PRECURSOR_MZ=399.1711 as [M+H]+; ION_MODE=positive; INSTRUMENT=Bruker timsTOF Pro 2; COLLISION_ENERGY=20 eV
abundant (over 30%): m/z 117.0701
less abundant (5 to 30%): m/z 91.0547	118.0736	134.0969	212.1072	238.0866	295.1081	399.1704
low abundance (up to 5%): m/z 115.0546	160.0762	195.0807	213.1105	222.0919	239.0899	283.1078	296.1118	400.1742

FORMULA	C25H22N2O3
SMILES	O=C(NCC1Cc2ccccc21)C(=O)Nc1cccc(-c2ccc3c(c2)CCO3)c1
